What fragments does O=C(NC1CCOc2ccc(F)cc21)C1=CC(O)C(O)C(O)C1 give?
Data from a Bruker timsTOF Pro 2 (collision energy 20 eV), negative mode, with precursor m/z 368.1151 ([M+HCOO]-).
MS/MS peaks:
<pre>
[111.0445,164],
[248.0726,123],
[276.1040,109],
[278.0840,60],
[286.0881,233],
[304.0987,602],
[322.1096,999]
</pre>
Ion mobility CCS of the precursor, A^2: 181.6
